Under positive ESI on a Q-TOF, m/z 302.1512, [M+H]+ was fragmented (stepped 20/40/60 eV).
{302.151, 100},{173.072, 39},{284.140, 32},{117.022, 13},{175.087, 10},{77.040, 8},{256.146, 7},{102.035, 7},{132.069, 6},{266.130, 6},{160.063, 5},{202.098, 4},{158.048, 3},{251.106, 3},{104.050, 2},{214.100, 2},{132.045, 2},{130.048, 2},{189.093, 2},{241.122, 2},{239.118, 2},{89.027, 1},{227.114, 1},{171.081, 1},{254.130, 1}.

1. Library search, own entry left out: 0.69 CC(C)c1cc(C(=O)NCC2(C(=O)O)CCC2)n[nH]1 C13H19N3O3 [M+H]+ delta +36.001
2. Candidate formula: C16H19N3O3
3. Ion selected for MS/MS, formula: C16H20N3O3+
4. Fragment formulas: 284.140 C16H18N3O2+, 266.130 C16H16N3O+, 256.146 C15H18N3O+, 175.087 C10H11N2O+, 173.072 C10H9N2O+, 160.063 C9H8N2O+, 132.069 C8H8N2+, 77.040 C6H5+
5. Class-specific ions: 77.040 = phenyl
6. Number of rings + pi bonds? 9
7. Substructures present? carboxylic acid, methoxy, benzene ring, pyrrolidine
8. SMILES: COc1ccc2nc(N3CC(C)C(C(=O)O)C3)c(C)nc2c1
9. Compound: rac-(3R,4R)-1-(6-methoxy-3-methylquinoxalin-2-yl)-4-methylpyrrolidine-3-carboxylic acid
